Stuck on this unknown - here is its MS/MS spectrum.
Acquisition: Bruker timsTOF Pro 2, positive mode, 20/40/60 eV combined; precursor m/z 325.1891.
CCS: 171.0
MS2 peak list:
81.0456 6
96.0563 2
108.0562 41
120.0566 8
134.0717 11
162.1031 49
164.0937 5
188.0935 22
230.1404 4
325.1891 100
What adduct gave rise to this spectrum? [M+H]+
Molecular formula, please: C16H20N8
SMILES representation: CN(c1ncnc2c1cnn2C)C1CCCN(c2cccnn2)C1
